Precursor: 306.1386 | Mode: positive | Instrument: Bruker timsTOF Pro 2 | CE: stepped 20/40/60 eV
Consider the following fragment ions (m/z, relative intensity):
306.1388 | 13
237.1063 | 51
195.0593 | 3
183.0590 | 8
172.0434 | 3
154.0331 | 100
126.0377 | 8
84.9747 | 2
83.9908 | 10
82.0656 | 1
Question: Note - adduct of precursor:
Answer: [M+H]+
Question: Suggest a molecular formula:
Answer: C14H19N5OS
Question: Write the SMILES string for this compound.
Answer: CC(C)c1nc(C(=O)N2CCC(n3ccnn3)CC2)cs1
